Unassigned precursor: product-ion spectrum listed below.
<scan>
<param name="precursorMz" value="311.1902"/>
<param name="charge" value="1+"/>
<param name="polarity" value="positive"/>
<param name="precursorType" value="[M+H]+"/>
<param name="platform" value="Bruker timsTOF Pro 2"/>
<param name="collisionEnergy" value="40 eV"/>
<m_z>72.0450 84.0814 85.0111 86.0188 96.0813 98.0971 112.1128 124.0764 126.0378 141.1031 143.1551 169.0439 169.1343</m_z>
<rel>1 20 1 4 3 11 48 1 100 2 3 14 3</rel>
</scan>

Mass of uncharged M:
310.1827
Formula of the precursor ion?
C15H27N4OS+
Main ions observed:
169.0439 C7H9N2OS+; 126.0378 C6H8NS+; 112.1128 C7H14N+; 98.0971 C6H12N+; 84.0814 C5H10N+
Looking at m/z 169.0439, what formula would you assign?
C7H9N2OS+
Which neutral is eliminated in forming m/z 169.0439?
C8H18N2
MolecularFormula:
C15H26N4OS
Unsaturation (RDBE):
5
Which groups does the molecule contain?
tertiary amine, urea, thiazole
Translate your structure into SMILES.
Cc1nc(CNC(=O)N(C)CC2(N(C)C)CCC2)sc1C
